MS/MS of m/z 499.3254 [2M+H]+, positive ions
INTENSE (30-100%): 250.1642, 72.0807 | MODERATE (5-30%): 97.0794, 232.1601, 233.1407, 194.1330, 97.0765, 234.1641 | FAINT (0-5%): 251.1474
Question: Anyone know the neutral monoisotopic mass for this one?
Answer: 249.1590
Question: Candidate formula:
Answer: C12H19N5O
Question: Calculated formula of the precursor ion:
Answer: C24H39N10O2+
Question: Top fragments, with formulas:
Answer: 250.1642 C12H20N5O+, 233.1407 C12H17N4O+, 72.0807 C4H10N+
Question: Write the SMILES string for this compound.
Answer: CC(C)c1cc(-c2nc(C(N)C(C)C)no2)n[nH]1
Question: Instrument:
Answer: Bruker timsTOF Pro 2
Question: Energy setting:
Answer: stepped 20/40/60 eV
Question: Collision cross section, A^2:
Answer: 229.5
